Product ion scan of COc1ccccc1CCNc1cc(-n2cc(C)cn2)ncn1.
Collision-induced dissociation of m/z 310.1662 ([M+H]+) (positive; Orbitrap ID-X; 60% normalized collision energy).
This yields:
77.038|30 <C6H5+>
79.054|319 <C6H7+>
91.054|25 <C7H7+>
95.049|72 <C6H7O+>
103.054|205 <C8H7+>
105.069|1000 <C8H9+>
106.065|31 <C7H8N+>
120.057|131
123.091|26
135.080|507 <C9H11O+>
137.071|403
150.102|123
161.070|27
188.093|66 <C9H10N5+>
